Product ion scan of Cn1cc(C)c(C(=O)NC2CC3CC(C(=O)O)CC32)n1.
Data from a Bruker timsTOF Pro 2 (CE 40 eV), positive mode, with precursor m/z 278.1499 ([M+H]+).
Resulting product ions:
above 30% of base peak: 123.0559 | 5-30%: 77.0389 / 91.0544 / 93.0702
Collision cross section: 164.5
